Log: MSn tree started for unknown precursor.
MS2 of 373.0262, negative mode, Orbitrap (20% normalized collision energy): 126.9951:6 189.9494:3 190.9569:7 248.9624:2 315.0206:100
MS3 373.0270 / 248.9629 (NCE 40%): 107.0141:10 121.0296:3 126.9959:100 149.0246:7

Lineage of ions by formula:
C14H14ClN2O6S-, minus C6H8N2O gives C8H6ClO5S-
Q: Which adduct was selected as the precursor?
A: [M-H]-
Q: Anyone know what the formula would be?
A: C14H15ClN2O6S
Q: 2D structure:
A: CCc1onc(C)c1NS(=O)(=O)c1ccc(OCC(=O)O)c(Cl)c1
